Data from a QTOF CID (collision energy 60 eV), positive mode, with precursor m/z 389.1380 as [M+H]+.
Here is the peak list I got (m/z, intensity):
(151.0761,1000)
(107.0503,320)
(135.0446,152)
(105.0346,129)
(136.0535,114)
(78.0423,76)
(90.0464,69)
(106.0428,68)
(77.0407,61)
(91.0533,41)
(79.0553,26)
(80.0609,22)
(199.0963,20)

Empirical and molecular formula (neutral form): C19H21ClN4O3. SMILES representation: COc1ccc(Cn2ncc(C)c2NC(=O)c2cc(Cl)cn2C)cc1OC.
